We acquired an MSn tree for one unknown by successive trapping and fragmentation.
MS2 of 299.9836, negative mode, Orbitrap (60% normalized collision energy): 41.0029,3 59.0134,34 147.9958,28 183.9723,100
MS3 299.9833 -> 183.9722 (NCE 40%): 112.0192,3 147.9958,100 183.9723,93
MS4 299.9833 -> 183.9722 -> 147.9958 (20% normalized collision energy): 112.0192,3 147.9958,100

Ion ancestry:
C12H8Cl2NO4- -(C4H4O4)-> C8H4Cl2N- -(ClH)-> C8H3ClN-
{"adduct": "[M-H]-", "formula": "C12H9Cl2NO4", "smiles": "O=C(O)CCc1c(C(=O)O)[nH]c2cc(Cl)cc(Cl)c12"}
